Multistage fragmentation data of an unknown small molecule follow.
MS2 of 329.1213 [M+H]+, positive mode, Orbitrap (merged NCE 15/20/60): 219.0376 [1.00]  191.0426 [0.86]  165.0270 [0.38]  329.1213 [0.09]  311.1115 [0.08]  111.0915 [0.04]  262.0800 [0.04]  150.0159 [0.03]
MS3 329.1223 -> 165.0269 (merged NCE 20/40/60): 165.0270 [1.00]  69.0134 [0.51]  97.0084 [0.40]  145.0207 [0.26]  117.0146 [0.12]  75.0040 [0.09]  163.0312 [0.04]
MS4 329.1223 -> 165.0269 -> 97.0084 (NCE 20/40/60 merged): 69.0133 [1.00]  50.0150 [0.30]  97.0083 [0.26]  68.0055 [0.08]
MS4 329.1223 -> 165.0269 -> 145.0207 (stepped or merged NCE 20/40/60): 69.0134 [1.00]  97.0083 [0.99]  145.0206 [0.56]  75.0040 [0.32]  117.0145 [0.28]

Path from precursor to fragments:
C14H16F3N4O2+ -(C9H12N2O)-> C5H4F3N2O+ -(FH)-> C5H3F2N2O+
1. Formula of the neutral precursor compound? C14H15F3N4O2
2. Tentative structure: CC(C(=O)NCCn1cccc1)n1nc(C(F)(F)F)ccc1=O
